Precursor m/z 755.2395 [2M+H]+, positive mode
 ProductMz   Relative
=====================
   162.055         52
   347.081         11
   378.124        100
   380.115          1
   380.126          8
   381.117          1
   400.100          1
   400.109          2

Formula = C16H19N5O4S
Instrument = Bruker timsTOF Pro 2
Collision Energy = stepped 20/40/60 eV
Ccs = 252.7
